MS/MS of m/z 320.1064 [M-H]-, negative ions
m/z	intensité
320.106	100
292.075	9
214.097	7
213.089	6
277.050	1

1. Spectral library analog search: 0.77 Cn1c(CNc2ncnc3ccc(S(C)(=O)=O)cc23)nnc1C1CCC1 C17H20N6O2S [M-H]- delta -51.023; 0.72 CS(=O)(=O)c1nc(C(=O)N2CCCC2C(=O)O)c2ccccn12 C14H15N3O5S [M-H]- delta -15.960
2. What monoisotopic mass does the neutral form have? 321.1147
3. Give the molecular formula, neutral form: C15H19N3O3S
4. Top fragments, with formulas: 292.075 C13H14N3O3S-; 214.097 C12H12N3O-; 213.089 C12H11N3O-
5. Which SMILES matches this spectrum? CCCS(=O)(=O)Nc1cccc(-c2ccc(OCC)nn2)c1
6. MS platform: Orbitrap ID-X
7. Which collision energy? NCE 20
